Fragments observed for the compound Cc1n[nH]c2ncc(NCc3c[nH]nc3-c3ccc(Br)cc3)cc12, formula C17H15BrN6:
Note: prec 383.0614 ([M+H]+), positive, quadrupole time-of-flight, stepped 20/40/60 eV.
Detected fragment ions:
ion 149.0827: 100 "C7H9N4+"
ion 383.0617: 66 "C17H16BrN6+"
ion 148.0749: 45 "C7H8N4+"
ion 156.0689: 43 "C10H8N2+"
ion 161.0825: 20 "C8H9N4+"
ion 129.0575: 19
ion 121.0635: 18
ion 155.0607: 14 "C10H7N2+"
ion 81.0450: 9 "C4H5N2+"
ion 108.0554: 9
ion 234.9867: 9 "C10H8BrN2+"
ion 121.0762: 7
ion 120.0563: 6 "C6H6N3+"
ion 107.0478: 5
ion 94.0651: 4
ion 93.0450: 3
ion 122.0713: 3
ion 168.0713: 3
ion 132.0550: 3 "C7H6N3+"
CCS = 175.8
